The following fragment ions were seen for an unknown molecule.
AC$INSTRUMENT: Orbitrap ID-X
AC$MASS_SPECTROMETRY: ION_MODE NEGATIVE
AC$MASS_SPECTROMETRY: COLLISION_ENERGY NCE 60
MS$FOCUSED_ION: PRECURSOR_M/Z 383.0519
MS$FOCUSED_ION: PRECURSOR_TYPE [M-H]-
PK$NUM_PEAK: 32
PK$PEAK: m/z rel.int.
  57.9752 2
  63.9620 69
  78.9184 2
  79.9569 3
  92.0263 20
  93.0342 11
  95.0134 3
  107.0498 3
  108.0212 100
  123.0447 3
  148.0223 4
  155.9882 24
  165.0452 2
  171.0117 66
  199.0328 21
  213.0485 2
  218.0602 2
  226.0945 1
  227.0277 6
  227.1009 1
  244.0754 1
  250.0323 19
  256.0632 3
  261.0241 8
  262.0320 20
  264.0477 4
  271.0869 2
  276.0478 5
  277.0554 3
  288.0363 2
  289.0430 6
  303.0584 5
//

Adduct [M-H]- -> M = 383.0519 + 1.0073 = 384.0592 Da
At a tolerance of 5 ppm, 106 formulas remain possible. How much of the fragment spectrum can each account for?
C14H23Cl2N2O2PS -0.8 ppm, 87%
C12H13FN8O2S2 +1.3 ppm, 91%
C19H16N2O3S2 -2.8 ppm, 99%
Anyone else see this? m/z 79.9569 fits O3S- from C19H16N2O3S2 but nothing from C12H13FN8O2S2.
Preferred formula C19H16N2O3S2 -- -2.8 ppm, RDBE 13, strongest fragment support.
Major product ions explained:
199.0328 C11H7N2S-, loss of C8H8O3S
171.0117 C7H7O3S-, loss of C12H8N2S
155.9882 C6H4O3S-, loss of C13H11N2S
107.0498 C7H7O-, loss of C12H8N2O2S2
93.0342 C6H5O-, loss of C13H10N2O2S2
92.0263 C6H4O-, loss of C13H11N2O2S2
79.9569 O3S-, loss of C19H15N2S
63.9620 O2S-, loss of C19H15N2OS
Give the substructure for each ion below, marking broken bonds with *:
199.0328 *Nc1cc(-c2csc(C#N)c2)ccc1*
171.0117 *S(=O)(=O)c1ccc(OC)cc1
155.9882 *Oc1ccc(S(*)(=O)=O)cc1
107.0498 *c1ccc(OC)cc1
Candidate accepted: COc1ccc(S(=O)(=O)Nc2cc(-c3csc(C#N)c3)ccc2C)cc1, C19H16N2O3S2.
